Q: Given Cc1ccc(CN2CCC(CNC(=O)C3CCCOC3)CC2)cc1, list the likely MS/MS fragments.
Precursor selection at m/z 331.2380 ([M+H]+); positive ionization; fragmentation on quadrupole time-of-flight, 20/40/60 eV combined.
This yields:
strong (>30%): 105.071 [C8H9+] 331.239 [C20H31N2O2+]
medium (5-30%): 77.039 [C6H5+] 79.055 [C6H7+] 103.055 [C8H7+]
weak (<5%): 96.081 [C6H10N+] 225.161 [C12H21N2O2+] 227.176 [C12H23N2O2+]
